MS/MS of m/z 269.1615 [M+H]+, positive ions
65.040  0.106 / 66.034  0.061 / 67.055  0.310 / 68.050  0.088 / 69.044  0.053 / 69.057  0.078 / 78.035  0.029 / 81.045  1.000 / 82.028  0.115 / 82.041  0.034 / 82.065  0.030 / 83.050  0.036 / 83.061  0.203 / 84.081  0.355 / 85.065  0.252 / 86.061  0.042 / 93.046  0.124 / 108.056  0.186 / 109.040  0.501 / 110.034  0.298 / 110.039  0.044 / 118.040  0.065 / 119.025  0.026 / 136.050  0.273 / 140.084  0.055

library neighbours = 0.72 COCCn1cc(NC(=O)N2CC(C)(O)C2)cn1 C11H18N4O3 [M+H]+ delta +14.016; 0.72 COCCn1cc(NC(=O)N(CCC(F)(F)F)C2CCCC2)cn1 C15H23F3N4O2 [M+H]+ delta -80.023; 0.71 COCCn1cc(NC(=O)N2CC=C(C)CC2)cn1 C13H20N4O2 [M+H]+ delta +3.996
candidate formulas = C9H21FN4O4 (-1.7 ppm), C12H20N4O3 (+2.5 ppm), C10H17FN8 (-6.7 ppm); 10 CHNOPSFCl formulas within 10 ppm
formula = C12H20N4O3
fragments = 109.040 C5H5N2O+, 84.081 C5H10N+, 81.045 C4H5N2+
name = 3-[1-(2-methoxyethyl)-1H-pyrazol-4-yl]-1-[(oxolan-2-yl)methyl]urea
smiles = COCCn1cc(NC(=O)NCC2CCCO2)cn1
instrument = Bruker timsTOF Pro 2
collision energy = 60 eV
ccs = 164.8
